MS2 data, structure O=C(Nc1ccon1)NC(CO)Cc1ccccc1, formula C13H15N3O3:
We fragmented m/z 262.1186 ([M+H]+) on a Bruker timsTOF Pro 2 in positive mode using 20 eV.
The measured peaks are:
peak	m/z	Relative	ion
1	85.040	67	C3H5N2O+
2	91.055	42	C7H7+
3	111.020	19	C4H3N2O2+
4	117.070	100	C9H9+
5	128.046	33	C4H6N3O2+
6	134.097	22	C9H12N+
7	152.107	58	C9H14NO+
8	244.109	51	C13H14N3O2+
Collision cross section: 155.6
